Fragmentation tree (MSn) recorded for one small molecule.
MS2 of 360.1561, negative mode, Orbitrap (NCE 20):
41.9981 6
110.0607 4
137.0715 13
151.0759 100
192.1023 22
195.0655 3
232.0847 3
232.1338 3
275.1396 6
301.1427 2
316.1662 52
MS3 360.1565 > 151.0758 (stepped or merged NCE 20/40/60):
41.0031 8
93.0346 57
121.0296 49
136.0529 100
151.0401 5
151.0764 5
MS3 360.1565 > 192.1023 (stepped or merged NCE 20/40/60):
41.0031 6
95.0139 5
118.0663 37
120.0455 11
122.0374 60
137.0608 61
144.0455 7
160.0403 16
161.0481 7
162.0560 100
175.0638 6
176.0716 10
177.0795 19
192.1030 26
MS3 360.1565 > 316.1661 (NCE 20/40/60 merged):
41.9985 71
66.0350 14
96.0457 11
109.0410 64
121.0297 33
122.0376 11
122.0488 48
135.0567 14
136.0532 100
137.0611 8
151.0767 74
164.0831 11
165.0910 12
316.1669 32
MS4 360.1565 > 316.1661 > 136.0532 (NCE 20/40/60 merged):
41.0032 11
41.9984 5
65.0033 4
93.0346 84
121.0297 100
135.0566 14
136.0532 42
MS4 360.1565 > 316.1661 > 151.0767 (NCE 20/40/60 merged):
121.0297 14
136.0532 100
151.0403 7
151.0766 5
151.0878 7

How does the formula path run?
C18H22N3O5- -(C9H11N3O3)-> C9H11O2-
C18H22N3O5- -(C7H8N2O3)-> C11H14NO2-
C18H22N3O5- -(CO2)-> C17H22N3O3- -(C9H14N3O)-> C8H8O2-
C18H22N3O5- -(CO2)-> C17H22N3O3- -(C8H11N3O)-> C9H11O2-
adduct: [M-H]-
formula: C18H23N3O5
smiles: COc1cc(OC)cc(C(C(=O)O)N2CCCC(c3nc(C)no3)C2)c1
